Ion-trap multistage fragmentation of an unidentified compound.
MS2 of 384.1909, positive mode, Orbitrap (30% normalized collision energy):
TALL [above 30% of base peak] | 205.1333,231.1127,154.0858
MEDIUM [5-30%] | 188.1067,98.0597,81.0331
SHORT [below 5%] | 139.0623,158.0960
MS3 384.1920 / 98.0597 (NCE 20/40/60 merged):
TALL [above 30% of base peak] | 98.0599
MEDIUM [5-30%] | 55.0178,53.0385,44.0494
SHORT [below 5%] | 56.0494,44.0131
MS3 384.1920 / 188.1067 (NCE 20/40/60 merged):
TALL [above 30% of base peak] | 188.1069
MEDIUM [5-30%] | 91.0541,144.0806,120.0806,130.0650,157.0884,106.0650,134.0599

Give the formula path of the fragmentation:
C21H26N3O4+, minus C16H18N2O3 gives C5H8NO+
C21H26N3O4+, minus C9H12N2O3 gives C12H14NO+
ADDUCT	[M+H]+
FORMULA	C21H25N3O4
SMILES	COc1ccc(NC(=O)NCC2CC(=O)N(c3ccc(C)cc3)C2)cc1OC
